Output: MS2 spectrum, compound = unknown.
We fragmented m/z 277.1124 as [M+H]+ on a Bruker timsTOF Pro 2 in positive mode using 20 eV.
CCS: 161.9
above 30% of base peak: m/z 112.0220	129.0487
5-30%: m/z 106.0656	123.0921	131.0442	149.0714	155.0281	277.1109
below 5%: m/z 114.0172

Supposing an [M+H]+ ion, M works out to 277.1124 - 1.0073 = 276.1051 Da.
Of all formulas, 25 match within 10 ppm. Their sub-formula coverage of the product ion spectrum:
C10H17FN4O2S -1.8 ppm, 96%
C13H16N4OS +2.3 ppm, 96%
C11H21N2O2PS -3.7 ppm, 96%
Candidate C13H16N4OS preferred (+2.3 ppm, RDBE 8); candidates such as C10H17FN4O2S achieve the same coverage only with more heteroatom kinds.
Reading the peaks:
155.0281 C6H7N2OS+, loss of C7H10N2
149.0714 C8H9N2O+, loss of C5H8N2S
129.0487 C5H9N2S+, loss of C8H8N2O
123.0921 C7H11N2+, loss of C6H6N2OS
112.0220 C5H6NS+, loss of C8H11N3O
106.0656 C7H8N+, loss of C6H9N3OS
Fragment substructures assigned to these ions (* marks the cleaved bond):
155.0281 *C(=O)NCc1csc(C)n1
149.0714 *C(=O)NC(C)c1cccnc1
129.0487 *NCc1csc(C)n1
123.0921 *NC(C)c1cccnc1
It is 3-[(2-methyl-1,3-thiazol-4-yl)methyl]-1-[1-(pyridin-3-yl)ethyl]urea, C13H16N4OS; SMILES string Cc1nc(CNC(=O)NC(C)c2cccnc2)cs1.
